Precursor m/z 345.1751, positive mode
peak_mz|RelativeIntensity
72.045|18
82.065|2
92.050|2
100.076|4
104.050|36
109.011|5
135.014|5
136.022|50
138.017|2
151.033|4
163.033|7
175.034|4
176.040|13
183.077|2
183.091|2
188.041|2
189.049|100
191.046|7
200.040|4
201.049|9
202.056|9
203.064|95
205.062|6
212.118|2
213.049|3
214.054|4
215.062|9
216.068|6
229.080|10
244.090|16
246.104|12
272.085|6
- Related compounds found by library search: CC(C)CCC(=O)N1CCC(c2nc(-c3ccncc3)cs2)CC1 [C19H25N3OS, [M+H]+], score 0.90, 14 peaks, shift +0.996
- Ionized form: [M+H]+
- Candidate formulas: C18H24N4OS (+2.2 ppm), C16H29N2O2PS (-2.7 ppm), C13H24F4N4S (+5.9 ppm), C20H22F2N2O (-6.4 ppm), C18H29FOS2 (+10.0 ppm); 50 CHNOPSFCl formulas within 10 ppm
- Which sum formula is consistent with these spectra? C18H24N4OS
- Peak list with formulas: 203.064 C11H11N2S+; 189.049 C10H9N2S+; 136.022 C7H6NS+
- Fragment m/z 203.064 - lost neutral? C7H14N2O
- Which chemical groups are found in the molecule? urea, pyridine, piperidine, thiazole
- Suggested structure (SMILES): c1cnccc1-c1csc(C2CCN(C(=O)N(CC)CC)CC2)n1
- Instrument: Bruker timsTOF Pro 2
- Energy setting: 60 eV
- CCS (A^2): 193.7
